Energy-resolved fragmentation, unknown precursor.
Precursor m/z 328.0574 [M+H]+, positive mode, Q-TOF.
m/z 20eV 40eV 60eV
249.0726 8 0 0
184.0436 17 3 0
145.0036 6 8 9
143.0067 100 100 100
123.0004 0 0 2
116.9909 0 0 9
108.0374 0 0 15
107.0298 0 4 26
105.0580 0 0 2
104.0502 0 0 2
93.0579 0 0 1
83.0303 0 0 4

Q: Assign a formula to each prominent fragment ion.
184.0436 C8H10NO2S+, 143.0067 C7H5ClF+, 108.0374 C7H5F+, 107.0298 C7H4F+
Neutral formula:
C15H15ClFNO2S
Name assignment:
N-[(4-chloro-3-fluorophenyl)methyl]-3-methanesulfonyl-4-methylaniline
SMILES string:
Cc1ccc(NCc2ccc(Cl)c(F)c2)cc1S(C)(=O)=O
